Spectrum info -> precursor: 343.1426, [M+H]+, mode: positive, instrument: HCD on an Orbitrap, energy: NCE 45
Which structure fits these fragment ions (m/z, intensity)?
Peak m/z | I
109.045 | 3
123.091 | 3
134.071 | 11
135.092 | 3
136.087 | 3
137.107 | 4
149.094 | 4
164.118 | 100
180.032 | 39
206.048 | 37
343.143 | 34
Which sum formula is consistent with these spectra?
C17H19ClN6
Molecular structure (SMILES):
C1CN(c2ncc(C#N)cc2Cl)CCN1c1ncnc(C)c1CC
